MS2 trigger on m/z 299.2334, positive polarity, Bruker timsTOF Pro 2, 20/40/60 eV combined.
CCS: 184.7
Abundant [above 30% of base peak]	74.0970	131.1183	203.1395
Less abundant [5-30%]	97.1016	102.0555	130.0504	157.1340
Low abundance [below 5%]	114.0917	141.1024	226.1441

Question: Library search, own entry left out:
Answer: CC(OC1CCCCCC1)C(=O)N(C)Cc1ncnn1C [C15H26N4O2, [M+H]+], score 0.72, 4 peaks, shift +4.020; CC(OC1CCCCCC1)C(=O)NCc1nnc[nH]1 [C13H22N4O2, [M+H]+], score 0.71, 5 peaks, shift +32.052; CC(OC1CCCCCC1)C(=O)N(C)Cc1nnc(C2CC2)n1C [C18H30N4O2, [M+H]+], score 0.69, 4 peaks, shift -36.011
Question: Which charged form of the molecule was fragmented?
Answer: [M+H]+
Question: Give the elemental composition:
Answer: C16H30N2O3
Question: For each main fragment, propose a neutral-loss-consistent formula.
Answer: 226.1441 C12H20NO3+, 203.1395 C9H19N2O3+, 157.1340 C8H17N2O+, 131.1183 C6H15N2O+, 130.0504 C5H8NO3+, 102.0555 C4H8NO2+, 97.1016 C7H13+, 74.0970 C4H12N+
Question: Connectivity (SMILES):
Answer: CC1CCCC(OC(C)C(=O)NCC(=O)NCC(C)C)C1
